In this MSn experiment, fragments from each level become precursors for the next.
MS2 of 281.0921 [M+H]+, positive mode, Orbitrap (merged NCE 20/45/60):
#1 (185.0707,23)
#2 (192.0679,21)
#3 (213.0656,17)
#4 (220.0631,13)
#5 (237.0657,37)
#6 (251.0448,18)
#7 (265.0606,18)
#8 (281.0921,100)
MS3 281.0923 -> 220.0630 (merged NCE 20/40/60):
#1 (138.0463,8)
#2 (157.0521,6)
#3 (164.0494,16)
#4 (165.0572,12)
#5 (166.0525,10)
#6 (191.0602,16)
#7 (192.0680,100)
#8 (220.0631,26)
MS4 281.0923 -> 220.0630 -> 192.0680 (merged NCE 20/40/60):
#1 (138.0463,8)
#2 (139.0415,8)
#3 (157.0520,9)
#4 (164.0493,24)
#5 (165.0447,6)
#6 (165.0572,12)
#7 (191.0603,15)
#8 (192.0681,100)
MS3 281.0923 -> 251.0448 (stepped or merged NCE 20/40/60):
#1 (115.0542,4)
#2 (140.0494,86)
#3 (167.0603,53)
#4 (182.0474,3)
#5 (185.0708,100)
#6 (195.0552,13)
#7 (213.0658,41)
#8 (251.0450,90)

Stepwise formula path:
C16H13N2O3+ -(C2H5O2)-> C14H8N2O+ -(CO)-> C13H8N2+
C16H13N2O3+ -(C2H6)-> C14H7N2O3+
Elemental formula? C16H12N2O3. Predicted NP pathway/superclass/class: Alkaloids / Tryptophan alkaloids / Carboline alkaloids. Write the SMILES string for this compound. COc1c(OC)c2nccc3c4ccccc4n(c1=O)c23. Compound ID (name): 4,5-DIMETHOXYCANTHIN-6-ONE. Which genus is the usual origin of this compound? Picrasma.
